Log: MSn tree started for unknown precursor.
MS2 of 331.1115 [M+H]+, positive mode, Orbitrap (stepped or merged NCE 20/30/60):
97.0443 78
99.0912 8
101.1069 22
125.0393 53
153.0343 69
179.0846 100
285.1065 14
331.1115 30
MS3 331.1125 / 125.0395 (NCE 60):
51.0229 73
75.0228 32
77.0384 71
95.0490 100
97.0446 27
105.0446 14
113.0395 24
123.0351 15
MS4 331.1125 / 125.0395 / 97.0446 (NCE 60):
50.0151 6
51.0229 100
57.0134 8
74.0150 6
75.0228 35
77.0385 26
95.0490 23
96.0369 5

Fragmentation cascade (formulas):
C14H20FN2O4S+, minus C7H14N2O3S gives C7H6FO+, minus CO gives C6H6F+
{"formula": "C14H19FN2O4S", "smiles": "CS(=O)(=O)N1CCCN(C(C(=O)O)c2ccc(F)cc2)CC1"}
